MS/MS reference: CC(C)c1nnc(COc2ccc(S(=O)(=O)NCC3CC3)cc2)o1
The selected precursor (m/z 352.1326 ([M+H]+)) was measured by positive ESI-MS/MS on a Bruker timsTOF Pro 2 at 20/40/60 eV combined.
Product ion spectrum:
- mid-size peaks (5-30%): 125.072	130.029	137.072	152.095	165.103	217.098	298.086	299.072
- big peaks (30-100%): 126.079	180.126	281.060	352.133
Ion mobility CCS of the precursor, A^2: 189.8
